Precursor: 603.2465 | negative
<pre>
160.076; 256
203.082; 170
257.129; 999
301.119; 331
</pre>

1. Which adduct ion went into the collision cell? [2M-H]-
2. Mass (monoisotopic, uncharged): 302.1267
3. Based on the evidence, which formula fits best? C16H18N2O4
4. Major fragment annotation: 301.119 C16H17N2O4-, 257.129 C15H17N2O2-, 203.082 C11H11N2O2-, 160.076 C10H10NO-
5. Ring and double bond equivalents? 9
6. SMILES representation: CC(=O)N1CCc2cc(C(=O)N3CCC(C(=O)O)C3)ccc21
7. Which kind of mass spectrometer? Bruker timsTOF Pro 2
8. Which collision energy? 60 eV
9. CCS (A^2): 231.9
